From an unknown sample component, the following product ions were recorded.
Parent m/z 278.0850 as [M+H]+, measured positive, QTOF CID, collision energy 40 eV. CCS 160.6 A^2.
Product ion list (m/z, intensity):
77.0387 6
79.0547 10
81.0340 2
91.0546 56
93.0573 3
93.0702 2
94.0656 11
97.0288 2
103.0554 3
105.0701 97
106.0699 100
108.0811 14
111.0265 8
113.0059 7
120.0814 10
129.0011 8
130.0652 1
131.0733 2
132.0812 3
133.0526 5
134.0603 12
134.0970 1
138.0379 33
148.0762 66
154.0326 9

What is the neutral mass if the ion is [M+H]+? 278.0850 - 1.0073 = 277.0777 Da.
Entry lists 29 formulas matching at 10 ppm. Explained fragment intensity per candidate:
C14H15NO3S +1.7 ppm, 78%
C11H16FNO4S -2.5 ppm, 79%
C8H16N5O2PS +5.4 ppm, 79%
C7H12FN7O2S +7.2 ppm, 79%
Tied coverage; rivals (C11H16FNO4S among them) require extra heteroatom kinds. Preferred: C14H15NO3S, +1.7 ppm, RDBE 8.
Formulas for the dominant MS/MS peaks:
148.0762 C9H10NO+, loss of C5H6O2S
138.0379 C7H8NS+, loss of C7H8O3
134.0603 C8H8NO+, loss of C6H8O2S
108.0811 C7H10N+, loss of C7H6O3S
91.0546 C7H7+, loss of C7H9NO3S
Candidate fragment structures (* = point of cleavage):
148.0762 *CC(=O)Nc1ccc(C)cc1
134.0603 *C(=O)Nc1ccc(C)cc1
108.0811 *Nc1ccc(C)cc1
91.0546 *c1ccc(C)cc1
It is 2-[(2-methylfuran-3-yl)sulfinyl]-N-(4-methylphenyl)acetamide, C14H15NO3S; SMILES string Cc1ccc(NC(=O)CS(=O)c2ccoc2C)cc1.
Note: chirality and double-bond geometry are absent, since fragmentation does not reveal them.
